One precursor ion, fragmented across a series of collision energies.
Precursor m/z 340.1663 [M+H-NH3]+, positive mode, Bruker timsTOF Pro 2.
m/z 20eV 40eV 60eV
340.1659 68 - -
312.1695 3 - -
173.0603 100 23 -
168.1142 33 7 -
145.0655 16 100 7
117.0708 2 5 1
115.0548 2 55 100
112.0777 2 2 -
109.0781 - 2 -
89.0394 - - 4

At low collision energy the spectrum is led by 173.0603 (C11H9O2+); at high energy, 115.0548 (C9H7+) takes over.
Formula: C19H24N4O3
Smiles: COc1cccc2c1CCC2(N)C(=O)N1CCC(c2nc(C)no2)CC1
